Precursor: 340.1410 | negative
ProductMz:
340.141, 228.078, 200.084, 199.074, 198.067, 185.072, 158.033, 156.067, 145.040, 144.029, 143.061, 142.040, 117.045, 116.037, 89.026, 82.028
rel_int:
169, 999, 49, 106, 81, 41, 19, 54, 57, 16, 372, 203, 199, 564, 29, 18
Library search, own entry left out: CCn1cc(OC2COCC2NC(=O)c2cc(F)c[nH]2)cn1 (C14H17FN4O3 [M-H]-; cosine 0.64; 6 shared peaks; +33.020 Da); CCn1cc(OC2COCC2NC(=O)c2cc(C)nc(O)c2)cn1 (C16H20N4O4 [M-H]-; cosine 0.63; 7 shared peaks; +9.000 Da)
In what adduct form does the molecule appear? [M-H]-
Give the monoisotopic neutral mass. 341.1488
Determine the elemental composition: C17H19N5O3
Exercise: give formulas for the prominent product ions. 228.078 C12H10N3O2-; 200.084 C11H10N3O-; 198.067 C11H8N3O-; 185.072 C11H9N2O-; 145.040 C8H5N2O-; 142.040 C8H4N3-; 117.045 C7H5N2-
Proposed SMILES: CCn1cc(OC2COCC2NC(=O)c2cccc3[nH]ncc23)cn1
MS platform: Bruker timsTOF Pro 2
Which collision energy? 40 eV
CCS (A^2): 189.8
